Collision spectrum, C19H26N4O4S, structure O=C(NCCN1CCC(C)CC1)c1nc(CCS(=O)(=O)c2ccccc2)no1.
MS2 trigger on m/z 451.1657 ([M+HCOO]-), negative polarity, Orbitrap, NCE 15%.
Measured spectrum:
LARGE, over 30%: 405.1602 41.9980. MEDIUM, 5 to 30%: 44.9976 141.0008.
